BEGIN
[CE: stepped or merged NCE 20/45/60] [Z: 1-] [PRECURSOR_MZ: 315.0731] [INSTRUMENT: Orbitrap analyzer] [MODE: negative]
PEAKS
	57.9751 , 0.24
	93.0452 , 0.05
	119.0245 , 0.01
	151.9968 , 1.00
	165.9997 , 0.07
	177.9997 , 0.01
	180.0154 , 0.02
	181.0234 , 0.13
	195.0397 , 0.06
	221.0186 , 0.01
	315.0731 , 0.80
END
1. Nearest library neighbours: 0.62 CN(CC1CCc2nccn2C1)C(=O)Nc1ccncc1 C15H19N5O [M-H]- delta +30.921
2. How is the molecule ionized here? [M-H]-
3. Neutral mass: 316.0794
4. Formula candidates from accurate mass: C16H19Cl2FO (+2.1 ppm), C7H15ClF2N8S (+2.1 ppm), C15H13FN4OS (+3.1 ppm), C8H18Cl2N6O3 (-4.3 ppm); 32 CHNOPSFCl formulas within 5 ppm
5. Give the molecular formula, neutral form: C15H13FN4OS
6. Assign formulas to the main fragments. 181.0234 C8H6FN2S-; 165.9997 C7H3FN2S-; 151.9968 C7H3FNS-
7. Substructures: amide; benzene ring; pyridine; thiazole; aryl fluoride
8. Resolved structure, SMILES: CN(CC(=O)Nc1cccnc1)c1nc2c(F)cccc2s1
